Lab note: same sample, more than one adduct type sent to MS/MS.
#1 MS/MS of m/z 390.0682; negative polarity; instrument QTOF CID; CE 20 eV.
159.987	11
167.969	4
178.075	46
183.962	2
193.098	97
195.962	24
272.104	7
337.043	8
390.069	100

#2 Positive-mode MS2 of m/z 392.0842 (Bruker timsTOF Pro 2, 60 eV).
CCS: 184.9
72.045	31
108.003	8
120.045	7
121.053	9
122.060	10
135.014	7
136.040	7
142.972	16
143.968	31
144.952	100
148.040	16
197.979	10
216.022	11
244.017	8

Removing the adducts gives 391.0755 from 390.0682 as [M-H]-, 391.0769 from 392.0842 as [M+H]+.
Formula: C18H18ClN3O3S
Fragments: from the [M-H]- precursor, 272.104 C14H14N3O3-; 195.962 C8H3ClNOS-; 193.098 C10H13N2O2-; 167.969 C7H3ClNS-; 159.987 C8H2NOS-
Smiles: COc1ccc(C(=O)N(C)C)cc1NCc1cnoc1-c1ccc(Cl)s1
